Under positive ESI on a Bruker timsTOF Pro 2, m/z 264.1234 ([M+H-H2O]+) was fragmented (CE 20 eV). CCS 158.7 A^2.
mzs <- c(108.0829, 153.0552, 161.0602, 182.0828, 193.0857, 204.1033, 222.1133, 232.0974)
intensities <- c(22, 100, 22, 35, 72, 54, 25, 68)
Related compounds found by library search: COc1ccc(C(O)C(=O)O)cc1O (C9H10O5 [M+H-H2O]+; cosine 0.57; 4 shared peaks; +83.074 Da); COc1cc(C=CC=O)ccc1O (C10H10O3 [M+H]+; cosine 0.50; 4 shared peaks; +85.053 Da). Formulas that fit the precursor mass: C14H19NO5 (+1.3 ppm), C9H20ClN5O3 (+4.3 ppm), C13H20N3O2P (-9.3 ppm), C14H20ClN3O (-10.0 ppm); 16 CHNOPSFCl formulas within 10 ppm. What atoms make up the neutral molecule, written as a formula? C14H19NO5. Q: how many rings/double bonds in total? 6. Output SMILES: COC(=O)c1cc(CN(C)C(=O)C2(CO)CC2)oc1C. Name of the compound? methyl 5-({1-[1-(hydroxymethyl)cyclopropyl]-N-methylformamido}methyl)-2-methylfuran-3-carboxylate.
